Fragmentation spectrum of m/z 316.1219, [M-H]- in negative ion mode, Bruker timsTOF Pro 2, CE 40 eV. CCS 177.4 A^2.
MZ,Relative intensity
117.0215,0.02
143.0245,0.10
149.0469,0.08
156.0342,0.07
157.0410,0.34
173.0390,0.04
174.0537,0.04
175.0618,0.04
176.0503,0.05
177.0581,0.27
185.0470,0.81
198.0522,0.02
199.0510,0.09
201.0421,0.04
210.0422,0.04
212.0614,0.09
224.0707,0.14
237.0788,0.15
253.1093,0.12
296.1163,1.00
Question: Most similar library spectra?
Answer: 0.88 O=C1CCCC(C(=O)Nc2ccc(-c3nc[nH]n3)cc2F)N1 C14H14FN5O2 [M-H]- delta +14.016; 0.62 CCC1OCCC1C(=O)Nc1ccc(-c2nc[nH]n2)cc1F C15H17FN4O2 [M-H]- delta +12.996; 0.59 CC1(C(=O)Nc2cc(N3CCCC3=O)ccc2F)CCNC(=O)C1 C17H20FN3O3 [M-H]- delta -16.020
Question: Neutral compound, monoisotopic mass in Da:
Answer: 317.1288
Question: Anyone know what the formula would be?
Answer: C15H16FN5O2
Question: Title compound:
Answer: N-[2-fluoro-4-(1H-1,2,4-triazol-3-yl)phenyl]-7-oxoazepane-2-carboxamide
Question: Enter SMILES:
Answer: O=C1CCCCC(C(=O)Nc2ccc(-c3nc[nH]n3)cc2F)N1
